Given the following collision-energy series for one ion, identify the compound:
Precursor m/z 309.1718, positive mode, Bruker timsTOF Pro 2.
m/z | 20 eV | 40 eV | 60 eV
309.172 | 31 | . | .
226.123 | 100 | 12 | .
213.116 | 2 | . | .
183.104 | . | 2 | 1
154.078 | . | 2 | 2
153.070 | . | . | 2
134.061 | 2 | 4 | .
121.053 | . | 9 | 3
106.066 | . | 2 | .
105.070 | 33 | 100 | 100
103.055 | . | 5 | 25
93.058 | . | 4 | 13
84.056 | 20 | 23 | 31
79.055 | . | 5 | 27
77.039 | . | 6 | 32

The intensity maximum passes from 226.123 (C15H16NO+) at low energy to 105.070 (C8H9+) at high energy.
Q: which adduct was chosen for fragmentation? [M+H]+
MolecularFormula: C18H20N4O
Any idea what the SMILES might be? Cc1cccc(COc2cccc(NCc3ncnn3C)c2)c1
